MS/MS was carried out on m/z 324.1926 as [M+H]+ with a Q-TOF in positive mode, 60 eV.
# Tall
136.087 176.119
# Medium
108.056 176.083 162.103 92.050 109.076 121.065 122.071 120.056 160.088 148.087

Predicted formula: C16H25N3O4
Propose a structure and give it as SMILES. COC(=O)C1CCc2nnc(C3(OC(C)C)CCOC3)n2CC1
